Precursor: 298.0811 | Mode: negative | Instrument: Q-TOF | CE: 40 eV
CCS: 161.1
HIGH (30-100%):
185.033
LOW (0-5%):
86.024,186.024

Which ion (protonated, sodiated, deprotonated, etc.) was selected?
[M-H]-
Q: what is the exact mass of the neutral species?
299.0882
Which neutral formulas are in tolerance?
C13H12F3N3O2 (+0.7 ppm), C18H15ClFN (+2.2 ppm), C9H19FN3O3PS (+5.0 ppm); 38 CHNOPSFCl formulas within 10 ppm
Determine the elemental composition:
C13H12F3N3O2
Major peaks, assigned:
185.033 C8H4F3N2-
Proposed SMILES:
N#Cc1ccc(N2CCOC(C(N)=O)C2)cc1C(F)(F)F
